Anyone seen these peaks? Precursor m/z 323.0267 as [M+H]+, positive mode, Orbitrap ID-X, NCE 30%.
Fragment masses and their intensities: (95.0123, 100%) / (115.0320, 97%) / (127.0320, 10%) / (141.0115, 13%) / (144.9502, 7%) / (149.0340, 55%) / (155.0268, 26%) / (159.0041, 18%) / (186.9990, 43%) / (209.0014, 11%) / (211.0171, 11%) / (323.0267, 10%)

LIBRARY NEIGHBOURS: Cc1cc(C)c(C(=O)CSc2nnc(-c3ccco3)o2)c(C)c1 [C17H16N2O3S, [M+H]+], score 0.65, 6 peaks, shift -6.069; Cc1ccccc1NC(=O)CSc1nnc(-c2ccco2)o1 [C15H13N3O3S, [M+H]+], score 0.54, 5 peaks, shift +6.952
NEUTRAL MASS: 322.0194
FORMULA: C12H10N4O3S2
FRAGMENTS: 211.0171 C8H7N2O3S+, 209.0014 C8H5N2O3S+, 186.9990 C6H7N2OS2+, 159.0041 C5H7N2S2+, 155.0268 C6H7N2OS+, 141.0115 C5H5N2OS+, 127.0320 C5H7N2S+, 115.0320 C4H7N2S+
RDBE: 10
GROUPS: amide, thioether, furan, thiazole
SMILES: Cc1csc(NC(=O)CSc2nnc(-c3ccco3)o2)n1
